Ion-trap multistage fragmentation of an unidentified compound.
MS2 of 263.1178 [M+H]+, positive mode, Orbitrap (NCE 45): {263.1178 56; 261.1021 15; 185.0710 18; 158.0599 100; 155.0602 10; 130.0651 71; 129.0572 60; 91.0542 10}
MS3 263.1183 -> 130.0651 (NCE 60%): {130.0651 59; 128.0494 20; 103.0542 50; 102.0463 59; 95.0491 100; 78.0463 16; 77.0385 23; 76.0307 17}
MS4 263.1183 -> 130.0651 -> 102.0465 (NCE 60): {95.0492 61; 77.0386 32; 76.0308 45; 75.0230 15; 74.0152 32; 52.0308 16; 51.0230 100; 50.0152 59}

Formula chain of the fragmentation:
C17H15N2O+ -(C8H7NO)-> C9H8N+ -(CH2N)-> C8H6+
{"formula": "C17H14N2O", "name": "N-benzylquinoline-6-carboxamide", "smiles": "O=C(NCc1ccccc1)c1ccc2ncccc2c1"}
